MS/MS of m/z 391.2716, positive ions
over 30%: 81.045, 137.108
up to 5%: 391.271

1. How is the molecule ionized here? [M+H]+
2. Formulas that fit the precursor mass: C21H34N4O3 (+3.2 ppm), C11H32F2N10O3 (+4.2 ppm), C26H34N2O (-7.1 ppm); 23 CHNOPSFCl formulas within 10 ppm
3. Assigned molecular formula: C21H34N4O3
4. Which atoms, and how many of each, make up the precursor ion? C21H35N4O3+
5. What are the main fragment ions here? 137.108 C8H13N2+, 81.045 C4H5N2+
6. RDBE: 7
7. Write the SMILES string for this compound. CC(C)(C)n1cc(CN2CCN(C(=O)CC3CCC(C(=O)O)CC3)CC2)cn1
8. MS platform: Bruker timsTOF Pro 2
9. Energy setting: 20/40/60 eV combined
10. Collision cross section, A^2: 209.7
